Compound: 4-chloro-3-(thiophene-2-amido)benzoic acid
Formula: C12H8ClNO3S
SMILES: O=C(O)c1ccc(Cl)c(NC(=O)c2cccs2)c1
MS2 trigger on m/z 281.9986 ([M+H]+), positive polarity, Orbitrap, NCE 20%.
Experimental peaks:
85.010	6
110.990	31
162.974	6
180.984	6
197.995	5
228.012	55
263.988	100
281.999	34
